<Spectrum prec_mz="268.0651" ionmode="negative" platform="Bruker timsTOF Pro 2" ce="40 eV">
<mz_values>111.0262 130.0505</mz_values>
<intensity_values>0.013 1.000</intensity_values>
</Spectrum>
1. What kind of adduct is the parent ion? [M-H]-
2. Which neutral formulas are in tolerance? C12H15NO4S (+0.7 ppm), C9H16FNO5S (-3.5 ppm), C13H16FNS2 (+5.8 ppm), C11H18Cl2FNO (-9.6 ppm); 25 CHNOPSFCl formulas within 10 ppm
3. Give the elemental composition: C12H15NO4S
4. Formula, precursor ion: C12H14NO4S-
5. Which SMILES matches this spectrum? O=C(O)C1CN(C(=O)CCc2cccs2)CCO1
